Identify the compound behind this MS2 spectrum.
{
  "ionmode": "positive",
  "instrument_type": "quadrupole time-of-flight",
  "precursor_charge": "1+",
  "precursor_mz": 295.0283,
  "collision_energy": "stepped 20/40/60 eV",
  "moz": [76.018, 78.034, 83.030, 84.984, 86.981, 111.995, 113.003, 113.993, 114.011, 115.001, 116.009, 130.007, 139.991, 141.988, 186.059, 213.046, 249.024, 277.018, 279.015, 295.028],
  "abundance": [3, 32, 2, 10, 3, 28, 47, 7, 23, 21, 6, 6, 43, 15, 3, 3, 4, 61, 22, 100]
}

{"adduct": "[M+H]+", "formula": "C13H8ClFN2O3", "smiles": "O=C(O)c1cc(NC(=O)c2ccncc2Cl)ccc1F", "name": "5-(3-chloropyridine-4-amido)-2-fluorobenzoic acid"}
